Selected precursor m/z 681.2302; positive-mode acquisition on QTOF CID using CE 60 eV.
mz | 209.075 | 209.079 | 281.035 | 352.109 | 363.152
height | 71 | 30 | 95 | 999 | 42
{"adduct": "[2M+Na]+", "formula": "C17H19N3O2S", "smiles": "c1(SCC(=O)NCC2CC2)nc(=O)c(C)c(-c2ccccc2)[nH]1"}
